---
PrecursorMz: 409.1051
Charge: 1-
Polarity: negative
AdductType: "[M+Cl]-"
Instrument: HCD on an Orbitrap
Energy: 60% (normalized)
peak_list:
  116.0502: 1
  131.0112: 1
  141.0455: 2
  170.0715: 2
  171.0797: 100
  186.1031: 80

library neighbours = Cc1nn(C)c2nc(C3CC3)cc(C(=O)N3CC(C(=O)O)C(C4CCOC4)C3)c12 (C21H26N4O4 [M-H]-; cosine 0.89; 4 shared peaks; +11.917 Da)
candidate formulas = C14H23N4O6P (+0.5 ppm), C19H17F3N4O (+0.7 ppm), C13H27FN2O5S2 (+3.1 ppm); 58 CHNOPSFCl formulas within 5 ppm
formula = C19H17F3N4O
fragments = 186.1031 C11H12N3-; 171.0797 C10H9N3-
rdbe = 12
smiles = Cc1nn(C)c(NC(=O)NCc2cc(F)c(F)c(F)c2)c1-c1ccccc1
